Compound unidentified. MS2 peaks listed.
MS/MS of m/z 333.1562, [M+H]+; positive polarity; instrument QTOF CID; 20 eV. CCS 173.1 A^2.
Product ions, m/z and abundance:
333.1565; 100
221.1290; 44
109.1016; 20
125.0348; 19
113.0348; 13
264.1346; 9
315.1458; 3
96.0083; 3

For [M+H]+ the neutral molecule weighs 333.1562 - 1.0073 = 332.1489.
My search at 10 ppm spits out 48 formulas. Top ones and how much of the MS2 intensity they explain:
C16H20N4O4 +1.4 ppm, 100%
C11H21ClN8O2 +4.0 ppm, 97%
C10H21N8O3P +4.5 ppm, 97%
Candidate C16H20N4O4 preferred (+1.4 ppm, RDBE 9); candidates such as C11H21ClN8O2 achieve the same coverage only with more heteroatom kinds.
Fragment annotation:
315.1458 C16H19N4O3+, loss of water (H2O)
264.1346 C13H18N3O3+, loss of C3H3NO
221.1290 C12H17N2O2+, loss of C4H4N2O2
125.0348 C5H5N2O2+, loss of C11H16N2O2
113.0348 C4H5N2O2+, loss of C12H16N2O2
109.1016 C8H13+, loss of C8H8N4O4
Likely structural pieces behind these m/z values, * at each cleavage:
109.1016 *CC1CCC(C*)CC1
The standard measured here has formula C16H20N4O4 and structure O=C(NCC1CCC(CNC(=O)c2ccon2)CC1)c1ccon1.
